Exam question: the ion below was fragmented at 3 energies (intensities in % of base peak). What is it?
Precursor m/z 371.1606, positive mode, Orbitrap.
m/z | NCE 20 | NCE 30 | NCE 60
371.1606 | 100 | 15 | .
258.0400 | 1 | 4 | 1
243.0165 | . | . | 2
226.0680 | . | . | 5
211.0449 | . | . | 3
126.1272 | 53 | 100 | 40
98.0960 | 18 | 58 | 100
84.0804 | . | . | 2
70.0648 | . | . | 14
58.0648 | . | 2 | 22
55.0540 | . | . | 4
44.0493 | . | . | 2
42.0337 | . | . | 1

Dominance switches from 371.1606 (C21H27N2S2+) to 98.0960 (C6H12N+) across the collision energy range.
Adduct: [M+H]+
Fragments: 126.1272 C8H16N+; 98.0960 C6H12N+; 70.0648 C4H8N+; 58.0648 C3H8N+
Formula: C21H26N2S2
Class: Benzothiazines / Phenothiazines
Smiles: CSc1ccc2c(c1)N(CCC1CCCCN1C)c1ccccc1S2
